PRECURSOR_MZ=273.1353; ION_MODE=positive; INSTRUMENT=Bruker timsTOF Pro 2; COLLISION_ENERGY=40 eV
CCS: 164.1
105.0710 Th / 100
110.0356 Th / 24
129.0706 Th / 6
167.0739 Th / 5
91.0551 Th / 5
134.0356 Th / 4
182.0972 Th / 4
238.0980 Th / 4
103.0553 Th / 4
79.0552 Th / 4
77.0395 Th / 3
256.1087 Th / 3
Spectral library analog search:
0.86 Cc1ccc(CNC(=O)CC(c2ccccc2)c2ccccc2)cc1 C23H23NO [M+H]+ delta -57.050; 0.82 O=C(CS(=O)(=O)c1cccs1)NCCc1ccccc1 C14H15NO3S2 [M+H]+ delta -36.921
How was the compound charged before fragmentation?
[M+H]+
Q: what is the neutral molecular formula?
C14H16N4O2
Can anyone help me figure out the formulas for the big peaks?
134.0356 C6H4N3O+; 129.0706 C10H9+; 110.0356 C4H4N3O+; 105.0710 C8H9+; 91.0551 C7H7+
What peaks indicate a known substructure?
91.0551 = benzyl/tropylium; 77.0395 = phenyl
Which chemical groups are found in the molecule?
amide; benzene ring; pyrazole
SMILES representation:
c1c(C(N)=O)n[nH]c1NC(=O)CC(C)c1ccccc1
